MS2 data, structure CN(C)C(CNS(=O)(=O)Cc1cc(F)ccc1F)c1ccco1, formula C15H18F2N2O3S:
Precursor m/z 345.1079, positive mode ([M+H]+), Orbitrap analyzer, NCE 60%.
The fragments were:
46.0649  9 "C2H8N+" / 80.0491  5 "C5H6N+" / 81.0331  4 "C5H5O+" / 109.0519  8 "C6H7NO+" / 127.0350  100 "C7H5F2+" / 193.0457  3.
